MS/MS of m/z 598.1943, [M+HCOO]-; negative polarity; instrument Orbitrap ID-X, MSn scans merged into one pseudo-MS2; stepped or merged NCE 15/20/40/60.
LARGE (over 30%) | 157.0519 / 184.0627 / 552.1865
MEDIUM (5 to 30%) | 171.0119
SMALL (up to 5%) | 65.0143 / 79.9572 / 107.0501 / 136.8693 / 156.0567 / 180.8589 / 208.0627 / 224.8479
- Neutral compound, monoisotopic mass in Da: 553.1962
- Candidate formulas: C26H23F4N9O (-0.1 ppm), C22H37ClN3O9P (+0.9 ppm), C20H38Cl2FN3O9 (-1.5 ppm), C21H33ClF5N3O6 (-3.1 ppm), C21H40ClF3N3O2PS2 (+3.8 ppm); 238 CHNOPSFCl formulas within 5 ppm
- Which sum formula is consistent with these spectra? C26H23F4N9O
- Annotated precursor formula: C27H24F4N9O3-
- Class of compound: Pyridines and derivatives / Pyridinecarboxylic acids and derivatives
- Can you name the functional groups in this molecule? amide, tertiary amine, nitrile, pyridine, piperidine, pyrazole, pyrimidine
- Annotated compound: Itacitinib
- Canonical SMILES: N#CCC1(n2cc(-c3ncnc4[nH]ccc34)cn2)CN(C2CCN(C(=O)c3ccnc(C(F)(F)F)c3F)CC2)C1
